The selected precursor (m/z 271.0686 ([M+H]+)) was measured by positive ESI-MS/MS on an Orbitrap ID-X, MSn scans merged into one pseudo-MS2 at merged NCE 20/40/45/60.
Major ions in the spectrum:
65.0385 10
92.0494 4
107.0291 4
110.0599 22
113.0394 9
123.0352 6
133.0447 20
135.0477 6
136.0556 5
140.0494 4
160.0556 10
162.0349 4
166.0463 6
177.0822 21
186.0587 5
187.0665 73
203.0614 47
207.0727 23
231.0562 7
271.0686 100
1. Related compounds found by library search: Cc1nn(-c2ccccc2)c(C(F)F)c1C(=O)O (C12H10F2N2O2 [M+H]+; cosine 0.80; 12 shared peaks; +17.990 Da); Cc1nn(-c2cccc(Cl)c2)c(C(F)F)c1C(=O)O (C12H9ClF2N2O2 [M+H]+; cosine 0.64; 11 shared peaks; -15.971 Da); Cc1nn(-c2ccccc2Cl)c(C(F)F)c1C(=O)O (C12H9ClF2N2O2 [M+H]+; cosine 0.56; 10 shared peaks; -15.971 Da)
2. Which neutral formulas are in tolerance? C10H6N8O2 (-0.2 ppm), C12H9F3N2O2 (-1.1 ppm), C15H8F2N2O (+3.2 ppm); 17 CHNOPSFCl formulas within 5 ppm
3. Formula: C12H9F3N2O2
4. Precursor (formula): C12H10F3N2O2+
5. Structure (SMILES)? Cc1nn(-c2cccc(F)c2)c(C(F)F)c1C(=O)O
